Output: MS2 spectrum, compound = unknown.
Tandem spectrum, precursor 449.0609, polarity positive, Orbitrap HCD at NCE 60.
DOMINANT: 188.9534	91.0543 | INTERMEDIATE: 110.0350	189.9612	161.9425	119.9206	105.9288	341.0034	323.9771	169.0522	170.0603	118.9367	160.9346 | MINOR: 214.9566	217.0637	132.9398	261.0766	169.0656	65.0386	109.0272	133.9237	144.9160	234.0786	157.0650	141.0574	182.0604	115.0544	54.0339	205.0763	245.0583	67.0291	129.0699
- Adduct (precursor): [M+H]+
- Peak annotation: 189.9612 C4H5BrN3O+; 110.0350 C4H4N3O+; 91.0543 C7H7+
- What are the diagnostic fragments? 91.0543 = benzyl/tropylium
- Neutral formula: C22H17BrN4O2
- Moieties: aniline nitrogen; benzene ring; aryl bromide
- Enter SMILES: O=c1[nH]ncc(NN=Cc2c(OCc3ccccc3)ccc3ccccc23)c1Br
